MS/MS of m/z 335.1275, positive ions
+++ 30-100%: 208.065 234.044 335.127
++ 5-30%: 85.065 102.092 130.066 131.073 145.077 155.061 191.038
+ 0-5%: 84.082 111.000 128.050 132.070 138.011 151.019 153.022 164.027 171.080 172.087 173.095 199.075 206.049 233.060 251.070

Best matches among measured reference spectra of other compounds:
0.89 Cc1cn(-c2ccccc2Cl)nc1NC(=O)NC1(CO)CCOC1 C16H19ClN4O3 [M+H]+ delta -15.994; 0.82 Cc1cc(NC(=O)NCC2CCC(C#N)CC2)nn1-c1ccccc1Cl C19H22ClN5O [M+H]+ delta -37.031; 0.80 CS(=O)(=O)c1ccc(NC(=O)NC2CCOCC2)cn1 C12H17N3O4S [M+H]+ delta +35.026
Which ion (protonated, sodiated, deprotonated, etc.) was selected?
[M+H]+
Based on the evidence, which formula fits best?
C16H19ClN4O2
Peak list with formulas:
251.070 C11H12ClN4O+; 234.044 C11H9ClN3O+; 208.065 C10H11ClN3+; 191.038 C10H8ClN2+; 102.092 C5H12NO+; 85.065 C5H9O+
Write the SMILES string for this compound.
Cc1cn(-c2ccccc2Cl)nc1NC(=O)NC1CCCOC1
Instrument:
Bruker timsTOF Pro 2
Energy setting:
20/40/60 eV combined
Collision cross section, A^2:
180.4
